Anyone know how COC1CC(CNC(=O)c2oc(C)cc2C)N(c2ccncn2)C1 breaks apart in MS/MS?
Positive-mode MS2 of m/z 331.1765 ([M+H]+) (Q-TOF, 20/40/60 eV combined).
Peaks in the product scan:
**major (30-100%)** 123.045 / 235.120 / 331.177
**moderate (5-30%)** 120.057 / 160.088 / 192.114
**minor (0-5%)** 137.059 / 152.083
CCS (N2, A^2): 184.1
